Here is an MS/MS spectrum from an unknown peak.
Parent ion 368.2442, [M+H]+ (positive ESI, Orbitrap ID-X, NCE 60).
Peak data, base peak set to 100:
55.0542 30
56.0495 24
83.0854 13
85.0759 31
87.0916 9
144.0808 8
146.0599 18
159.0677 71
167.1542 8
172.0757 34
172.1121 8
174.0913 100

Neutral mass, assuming [M+H]+: 368.2442 - 1.0073 = 367.2369 Da.
Neutral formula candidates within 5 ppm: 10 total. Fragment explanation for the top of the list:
C21H29N5O -0.8 ppm, 100%
C13H33N7O3S +1.0 ppm, 32%
C13H31ClFN9 -1.6 ppm, 42%
C16H29F4N5 +2.8 ppm, 32%
C18H30FN5O2 -3.9 ppm, 90%
The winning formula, C21H29N5O, shows a -0.8 ppm deviation and RDBE 10.
Interpretation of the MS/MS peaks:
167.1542 C10H19N2+, loss of C11H11N3O
83.0854 C6H11+, loss of C15H19N5O
56.0495 C3H6N+, loss of C18H24N4O
55.0542 C4H7+, loss of C17H23N5O
Observed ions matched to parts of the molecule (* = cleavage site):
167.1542 *N1CCC(N2CCCCC2)CC1
Note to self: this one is CCc1ccc(-n2cc(C(=O)N3CCC(N4CCCCC4)CC3)nn2)cc1, C21H29N5O.
